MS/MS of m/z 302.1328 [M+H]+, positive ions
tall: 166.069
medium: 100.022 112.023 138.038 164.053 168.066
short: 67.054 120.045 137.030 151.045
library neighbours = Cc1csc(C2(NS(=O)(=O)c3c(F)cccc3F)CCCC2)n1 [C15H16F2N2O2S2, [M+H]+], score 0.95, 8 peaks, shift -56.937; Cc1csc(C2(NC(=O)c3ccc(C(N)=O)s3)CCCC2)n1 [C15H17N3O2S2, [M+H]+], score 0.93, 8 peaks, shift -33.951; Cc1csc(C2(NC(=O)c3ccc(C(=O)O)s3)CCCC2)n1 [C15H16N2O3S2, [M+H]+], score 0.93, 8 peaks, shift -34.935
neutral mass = 301.1249
formula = C16H19N3OS
smiles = Cc1cncc(C(=O)NC2(c3nc(C)cs3)CCCC2)c1
instrument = Bruker timsTOF Pro 2
collision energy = 40 eV
ccs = 172.8
